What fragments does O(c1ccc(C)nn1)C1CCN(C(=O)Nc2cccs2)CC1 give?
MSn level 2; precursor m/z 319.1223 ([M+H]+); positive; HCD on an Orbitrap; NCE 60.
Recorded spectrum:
42.0337, 8 [C2H4N+]
55.0540, 71 [C4H7+]
56.0492, 71 [C3H6N+]
67.0539, 100 [C5H7+]
84.0805, 77 [C5H10N+]
110.0598, 27 [C6H8NO+]
111.0551, 16 [C5H7N2O+]
112.0213, 6
126.0006, 30 [C5H4NOS+]
138.0007, 46 [C6H4NOS+]
153.0117, 14 [C6H5N2OS+]
164.0258, 9
179.0369, 5
191.0368, 6
291.0895, 62 [C13H15N4O2S+]
